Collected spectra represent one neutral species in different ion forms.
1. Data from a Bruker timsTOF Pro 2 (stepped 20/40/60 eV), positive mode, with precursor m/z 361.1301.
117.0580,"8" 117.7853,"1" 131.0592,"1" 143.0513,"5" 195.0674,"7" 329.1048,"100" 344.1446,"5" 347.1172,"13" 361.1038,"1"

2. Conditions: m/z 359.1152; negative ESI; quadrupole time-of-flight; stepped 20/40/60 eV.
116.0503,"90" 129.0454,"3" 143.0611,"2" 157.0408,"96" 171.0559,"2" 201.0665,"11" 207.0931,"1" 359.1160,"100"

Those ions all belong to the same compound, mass 360.1228 from 361.1301 as [M+H]+; 360.1225 from 359.1152 as [M-H]-.
{"formula": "C20H16N4O3", "fragments": "from the [M+H]+ precursor, 347.1172 C19H15N4O3+; 329.1048 C19H13N4O2+; 195.0674 C11H7N4+; 117.0580 C8H7N+", "name": "methyl 5-[(1H-indol-5-yl)carbamoyl]-1-phenyl-1H-pyrazole-3-carboxylate", "smiles": "COC(=O)c1cc(C(=O)Nc2ccc3[nH]ccc3c2)n(-c2ccccc2)n1"}
